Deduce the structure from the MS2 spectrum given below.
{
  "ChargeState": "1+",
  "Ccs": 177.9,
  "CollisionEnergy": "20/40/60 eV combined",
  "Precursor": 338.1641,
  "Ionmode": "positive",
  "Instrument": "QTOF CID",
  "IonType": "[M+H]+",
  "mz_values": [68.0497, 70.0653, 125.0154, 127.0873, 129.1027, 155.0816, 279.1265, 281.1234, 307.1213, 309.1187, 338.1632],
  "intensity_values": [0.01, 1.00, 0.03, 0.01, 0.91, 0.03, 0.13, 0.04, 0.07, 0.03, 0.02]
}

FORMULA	C17H24ClN3O2
SMILES	CNC(=O)C1CCCN1C(=O)NCC(C)(C)c1cccc(Cl)c1
